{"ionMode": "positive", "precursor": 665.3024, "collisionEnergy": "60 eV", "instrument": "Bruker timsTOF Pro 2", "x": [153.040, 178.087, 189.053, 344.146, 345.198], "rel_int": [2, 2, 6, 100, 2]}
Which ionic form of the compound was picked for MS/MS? [2M+Na]+
Molecular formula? C17H23NO5
Annotation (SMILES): Cc1ccccc1OCC(=O)NCC(C(=O)O)C1CCOCC1
